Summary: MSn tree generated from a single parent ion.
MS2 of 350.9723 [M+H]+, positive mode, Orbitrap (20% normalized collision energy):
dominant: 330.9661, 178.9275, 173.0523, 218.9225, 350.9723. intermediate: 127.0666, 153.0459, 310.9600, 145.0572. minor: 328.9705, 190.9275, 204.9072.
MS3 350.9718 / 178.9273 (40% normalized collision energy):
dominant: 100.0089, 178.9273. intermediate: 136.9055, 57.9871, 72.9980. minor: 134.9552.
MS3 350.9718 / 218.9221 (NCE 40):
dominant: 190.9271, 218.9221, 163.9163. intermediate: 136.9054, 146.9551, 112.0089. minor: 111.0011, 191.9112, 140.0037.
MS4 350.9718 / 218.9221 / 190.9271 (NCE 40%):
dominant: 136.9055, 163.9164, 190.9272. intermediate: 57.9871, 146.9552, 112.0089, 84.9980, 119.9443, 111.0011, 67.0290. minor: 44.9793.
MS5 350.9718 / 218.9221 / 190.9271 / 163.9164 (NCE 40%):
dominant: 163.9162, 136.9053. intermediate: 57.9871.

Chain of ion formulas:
C10H10BrF2N4OS+, minus C7H6F2N2O gives C3H4BrN2S+
C10H10BrF2N4OS+, minus C5H6F2N2 gives C5H4BrN2OS+, minus CO gives C4H4BrN2S+, minus CHN gives C3H3BrNS+
Q: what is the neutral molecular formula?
C10H9BrF2N4OS
Structure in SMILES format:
Cc1cc(C(F)F)nn1CC(=O)Nc1ncc(Br)s1
